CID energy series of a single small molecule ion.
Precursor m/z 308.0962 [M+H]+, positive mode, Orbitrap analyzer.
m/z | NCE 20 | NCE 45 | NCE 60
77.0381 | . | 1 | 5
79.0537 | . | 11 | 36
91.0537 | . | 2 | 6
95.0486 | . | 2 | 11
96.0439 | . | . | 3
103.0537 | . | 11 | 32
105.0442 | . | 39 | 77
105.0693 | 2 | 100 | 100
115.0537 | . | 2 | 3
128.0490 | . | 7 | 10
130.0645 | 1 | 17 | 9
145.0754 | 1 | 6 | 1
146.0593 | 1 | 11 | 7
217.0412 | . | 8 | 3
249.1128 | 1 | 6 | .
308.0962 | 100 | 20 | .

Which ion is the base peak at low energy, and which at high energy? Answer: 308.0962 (C16H14N5S+) and 105.0693 (C8H9+), respectively.
{"fragments": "105.0693 C8H9+, 103.0537 C8H7+, 79.0537 C6H7+", "formula": "C16H13N5S", "smiles": "c1ccc(CCc2nn3c(-c4ccccn4)nnc3s2)cc1"}
